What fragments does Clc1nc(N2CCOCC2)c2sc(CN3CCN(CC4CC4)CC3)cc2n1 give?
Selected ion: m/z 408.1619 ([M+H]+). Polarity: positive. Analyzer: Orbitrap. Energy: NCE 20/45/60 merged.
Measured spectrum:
>30%: [91.0538 [C7H7+]]
5-30%: [408.1613 [C19H27ClN5OS+], 268.0298 [C11H11ClN3OS+], 224.0041 [C9H7ClN3S+], 222.9967, 210.9963, 196.9929, 98.0959 [C6H12N+], 55.0540 [C4H7+]]
<5%: [256.0299 [C10H11ClN3OS+], 224.0585, 139.1224 [C8H15N2+], 125.1068 [C7H13N2+], 97.0756 [C5H9N2+], 65.0381 [C5H5+]]
